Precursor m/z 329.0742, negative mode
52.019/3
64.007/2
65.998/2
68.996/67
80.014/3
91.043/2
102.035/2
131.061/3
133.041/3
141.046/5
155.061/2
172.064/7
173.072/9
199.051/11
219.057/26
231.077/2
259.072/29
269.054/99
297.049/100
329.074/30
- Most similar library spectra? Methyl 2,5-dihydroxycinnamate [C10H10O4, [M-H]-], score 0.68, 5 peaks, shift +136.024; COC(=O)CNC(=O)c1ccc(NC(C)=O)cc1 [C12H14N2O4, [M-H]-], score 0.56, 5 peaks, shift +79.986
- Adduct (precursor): [M-H]-
- Possible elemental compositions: C9H14ClF3N6O2 (-1.2 ppm), C11H22O7S2 (+2.4 ppm), C14H13F3N2O4 (-3.8 ppm); 43 CHNOPSFCl formulas within 5 ppm
- Which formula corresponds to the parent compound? C14H13F3N2O4
- Product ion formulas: 297.049 C13H8F3N2O3-; 269.054 C12H8F3N2O2-; 259.072 C13H11N2O4-; 199.051 C11H7N2O2-; 173.072 C10H9N2O-; 172.064 C10H8N2O-; 141.046 C9H5N2-; 68.996 CF3-
- Proposed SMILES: COC(=O)C(O)(c1c(C)[nH]n(-c2ccccc2)c1=O)C(F)(F)F
- MS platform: Orbitrap ID-X, MSn scans merged into one pseudo-MS2
- Energy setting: merged NCE 20/30/40/60
